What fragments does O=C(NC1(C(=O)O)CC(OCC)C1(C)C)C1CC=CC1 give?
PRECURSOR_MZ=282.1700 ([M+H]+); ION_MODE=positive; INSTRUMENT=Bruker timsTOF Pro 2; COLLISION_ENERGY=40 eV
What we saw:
67.0552 (int. 8) <C5H7+>
70.0657 (int. 2) <C4H8N+>
77.0397 (int. 3) <C6H5+>
79.0550 (int. 16) <C6H7+>
80.0508 (int. 5) <C5H6N+>
81.0582 (int. 11) <C5H7N+>
81.0707 (int. 14) <C6H9+>
86.0968 (int. 2) <C5H12N+>
95.0508 (int. 4) <C6H7O+>
96.0816 (int. 79) <C6H10N+>
97.0654 (int. 28) <C6H9O+>
98.0968 (int. 8) <C6H12N+>
114.0920 (int. 66) <C6H12NO+>
124.0765 (int. 9) <C7H10NO+>
125.0604 (int. 13) <C7H9O2+>
142.0867 (int. 7) <C7H12NO2+>
142.1234 (int. 100) <C8H16NO+>
188.1282 (int. 2) <C9H18NO3+>
